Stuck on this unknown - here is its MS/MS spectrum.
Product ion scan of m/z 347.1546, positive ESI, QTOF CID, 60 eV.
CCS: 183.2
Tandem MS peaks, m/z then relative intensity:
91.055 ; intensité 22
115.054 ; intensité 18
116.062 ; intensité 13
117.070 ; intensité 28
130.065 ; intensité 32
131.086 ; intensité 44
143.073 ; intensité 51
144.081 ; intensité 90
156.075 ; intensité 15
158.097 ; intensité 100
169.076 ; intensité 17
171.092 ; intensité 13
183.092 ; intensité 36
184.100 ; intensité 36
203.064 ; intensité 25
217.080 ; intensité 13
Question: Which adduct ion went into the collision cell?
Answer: [M+H]+
Question: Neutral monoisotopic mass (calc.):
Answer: 346.1463
Question: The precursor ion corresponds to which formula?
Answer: C17H23N4O2S+
Question: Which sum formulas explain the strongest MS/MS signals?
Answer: 217.080 C12H13N2S+, 203.064 C11H11N2S+, 171.092 C11H11N2+, 169.076 C11H9N2+, 91.055 C7H7+
Question: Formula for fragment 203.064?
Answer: C11H11N2S+
Question: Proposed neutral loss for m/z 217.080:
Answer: C5H10N2O2
Question: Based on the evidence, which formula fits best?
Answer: C17H22N4O2S
Question: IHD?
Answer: 9
Question: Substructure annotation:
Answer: amide, thioether, benzene ring, imidazole
Question: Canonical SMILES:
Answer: CCNC(=O)CNC(=O)CSc1nccn1-c1ccc(C)cc1C
